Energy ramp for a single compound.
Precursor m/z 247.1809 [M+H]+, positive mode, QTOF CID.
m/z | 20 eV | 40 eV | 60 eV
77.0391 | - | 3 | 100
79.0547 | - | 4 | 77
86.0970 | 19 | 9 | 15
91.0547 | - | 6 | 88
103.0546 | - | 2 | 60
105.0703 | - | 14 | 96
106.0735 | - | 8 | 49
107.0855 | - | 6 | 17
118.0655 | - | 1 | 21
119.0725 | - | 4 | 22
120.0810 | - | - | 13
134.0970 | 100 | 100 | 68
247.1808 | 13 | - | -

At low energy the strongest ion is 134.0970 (C9H12N+), but at high energy 77.0391 (C6H5+) outgrows it.
1. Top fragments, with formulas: 134.0970 C9H12N+; 120.0810 C8H10N+; 119.0725 C8H9N+; 118.0655 C8H8N+; 107.0855 C8H11+; 105.0703 C8H9+; 103.0546 C8H7+; 91.0547 C7H7+
2. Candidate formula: C15H22N2O
3. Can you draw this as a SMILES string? Cc1cc(C)cc(NCC(=O)N2CCCCC2)c1
